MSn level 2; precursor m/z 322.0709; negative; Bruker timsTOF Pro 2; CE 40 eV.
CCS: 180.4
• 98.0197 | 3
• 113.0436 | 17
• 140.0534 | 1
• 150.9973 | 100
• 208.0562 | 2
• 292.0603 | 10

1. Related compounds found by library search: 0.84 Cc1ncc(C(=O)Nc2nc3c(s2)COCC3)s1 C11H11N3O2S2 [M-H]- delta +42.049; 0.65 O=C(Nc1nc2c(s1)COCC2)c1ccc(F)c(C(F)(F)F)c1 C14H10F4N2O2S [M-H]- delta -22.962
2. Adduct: [M-H]-
3. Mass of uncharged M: 323.0762
4. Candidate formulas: C9H19ClFNO8 (-0.5 ppm), C12H11F2N7S (+5.3 ppm), C14H17N3O2S2 (+6.1 ppm); 69 CHNOPSFCl formulas within 10 ppm
5. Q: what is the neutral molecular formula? C14H17N3O2S2
6. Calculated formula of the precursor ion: C14H16N3O2S2-
7. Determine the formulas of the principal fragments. 292.0603 C13H14N3OS2-, 150.9973 C6H3N2OS-
8. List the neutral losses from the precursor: CH2O (formaldehyde) to 292.0603
9. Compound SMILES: CC(C)(C)c1ncsc1C(=O)Nc1nc2c(s1)COCC2
